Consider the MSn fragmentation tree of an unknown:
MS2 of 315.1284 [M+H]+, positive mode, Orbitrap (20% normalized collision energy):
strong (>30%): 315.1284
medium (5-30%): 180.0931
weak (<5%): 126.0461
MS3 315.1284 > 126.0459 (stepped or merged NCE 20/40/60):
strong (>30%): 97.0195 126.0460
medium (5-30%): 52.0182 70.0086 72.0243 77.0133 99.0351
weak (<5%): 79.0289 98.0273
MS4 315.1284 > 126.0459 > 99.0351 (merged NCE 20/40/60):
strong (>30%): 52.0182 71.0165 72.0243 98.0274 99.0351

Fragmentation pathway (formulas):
C13H20FN4O2S+ -(C8H15NO2S)-> C5H5FN3+ -(CHN)-> C4H4FN2+
Formula: C13H19FN4O2S
Smiles: C1(N(C)S(=O)(=O)C2CC2)CCCN(c2ncncc2F)C1
Name: N-[1-(5-fluoropyrimidin-4-yl)piperidin-3-yl]-N-methylcyclopropanesulfonamide
